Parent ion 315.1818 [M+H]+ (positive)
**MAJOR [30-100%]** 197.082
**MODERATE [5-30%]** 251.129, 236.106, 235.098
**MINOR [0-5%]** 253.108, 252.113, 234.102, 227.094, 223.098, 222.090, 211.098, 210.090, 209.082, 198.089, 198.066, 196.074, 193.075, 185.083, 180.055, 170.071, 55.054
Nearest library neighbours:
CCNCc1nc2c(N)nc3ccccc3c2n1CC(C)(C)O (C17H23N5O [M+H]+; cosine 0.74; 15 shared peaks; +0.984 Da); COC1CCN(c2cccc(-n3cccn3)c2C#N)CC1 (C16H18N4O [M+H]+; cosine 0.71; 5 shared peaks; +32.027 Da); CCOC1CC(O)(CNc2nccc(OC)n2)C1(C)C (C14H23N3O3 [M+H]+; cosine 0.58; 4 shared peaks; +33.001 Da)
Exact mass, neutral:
314.1743
Possible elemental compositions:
C17H22N4O2 (+0.8 ppm), C12H25F3N4S (-2.2 ppm), C17H30OS2 (+2.3 ppm), C14H26ClF3N2 (+2.7 ppm), C12H22F4N4O (+4.9 ppm); 14 CHNOPSFCl formulas within 5 ppm
What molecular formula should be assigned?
C17H22N4O2
Elemental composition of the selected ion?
C17H23N4O2+
Label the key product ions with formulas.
253.108 C14H13N4O+, 251.129 C15H15N4+, 235.098 C14H11N4+, 211.098 C12H11N4+, 197.082 C11H9N4+, 196.074 C11H8N4+, 55.054 C4H7+
Which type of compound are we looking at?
Imidazoquinolines
What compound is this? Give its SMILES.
CCOCc1nc2c(N)nc3ccccc3c2n1CC(C)(C)O
Which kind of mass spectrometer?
Orbitrap ID-X
CE:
60% (normalized)
